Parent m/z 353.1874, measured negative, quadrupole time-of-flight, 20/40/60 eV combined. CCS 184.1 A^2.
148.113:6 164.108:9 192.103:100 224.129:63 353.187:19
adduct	[M-H]-
neutral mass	354.1943
formula	C21H26N2O3
fragments	224.129 C12H18NO3-; 192.103 C11H14NO2-; 164.108 C10H14NO-; 148.113 C10H14N-
smiles	COC(=O)C(Cc1c[nH]c2ccccc12)NC(=O)CC1CC2CCC1C2
name	methyl (2R)-2-(2-{bicyclo[2.2.1]heptan-2-yl}acetamido)-3-(1H-indol-3-yl)propanoate
